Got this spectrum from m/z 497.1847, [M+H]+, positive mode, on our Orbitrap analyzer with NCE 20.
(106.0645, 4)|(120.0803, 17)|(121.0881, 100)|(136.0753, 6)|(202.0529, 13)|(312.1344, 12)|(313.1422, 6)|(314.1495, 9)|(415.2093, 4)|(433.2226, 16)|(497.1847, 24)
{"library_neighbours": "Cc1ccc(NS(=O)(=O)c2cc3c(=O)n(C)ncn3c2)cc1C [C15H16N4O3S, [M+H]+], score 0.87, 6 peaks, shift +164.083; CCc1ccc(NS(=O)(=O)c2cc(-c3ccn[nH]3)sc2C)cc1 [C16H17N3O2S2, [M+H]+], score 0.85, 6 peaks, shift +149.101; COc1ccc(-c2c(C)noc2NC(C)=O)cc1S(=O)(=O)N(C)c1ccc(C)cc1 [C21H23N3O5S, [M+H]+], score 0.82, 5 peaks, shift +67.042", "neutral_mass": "496.1780", "candidate_formulas": "C25H28N4O5S (-1.2 ppm), C16H28ClF2N10O2P (-3.4 ppm), C17H29FN6O8S (+4.6 ppm); 185 CHNOPSFCl formulas within 5 ppm", "formula": "C25H28N4O5S", "fragments": "312.1344 C17H18N3O3+; 121.0881 C8H11N+; 120.0803 C8H10N+", "groups": "lactam; methoxy; aniline nitrogen; sulfonamide; benzene ring; pyrazole", "smiles": "CCCc1nn2c(c1-c1ccc(OC)c(S(=O)(=O)Nc3ccc(CC)cc3)c1)NC(=O)CCC2=O"}
